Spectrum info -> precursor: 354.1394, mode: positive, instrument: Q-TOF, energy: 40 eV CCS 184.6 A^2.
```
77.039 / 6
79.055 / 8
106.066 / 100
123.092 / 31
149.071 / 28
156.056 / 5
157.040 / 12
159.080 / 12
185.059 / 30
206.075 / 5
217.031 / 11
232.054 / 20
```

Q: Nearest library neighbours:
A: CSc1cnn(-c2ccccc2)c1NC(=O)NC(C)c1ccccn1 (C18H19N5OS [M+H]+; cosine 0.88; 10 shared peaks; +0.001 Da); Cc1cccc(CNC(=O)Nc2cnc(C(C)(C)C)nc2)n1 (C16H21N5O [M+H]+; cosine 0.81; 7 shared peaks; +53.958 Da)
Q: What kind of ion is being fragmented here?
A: [M+H]+
Q: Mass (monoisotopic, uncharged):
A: 353.1310
Q: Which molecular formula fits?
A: C18H19N5OS
Q: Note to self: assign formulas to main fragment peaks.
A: 232.054 C11H10N3OS+, 217.031 C10H7N3OS+, 185.059 C10H7N3O+, 149.071 C8H9N2O+, 123.092 C7H11N2+, 106.066 C7H8N+, 79.055 C6H7+, 77.039 C6H5+
Q: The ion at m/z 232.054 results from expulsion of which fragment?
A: C7H10N2
Q: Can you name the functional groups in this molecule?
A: urea; thioether; benzene ring; pyridine; pyrazole
Q: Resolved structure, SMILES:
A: CSc1cnn(-c2ccccc2)c1NC(=O)NCc1cccc(C)n1
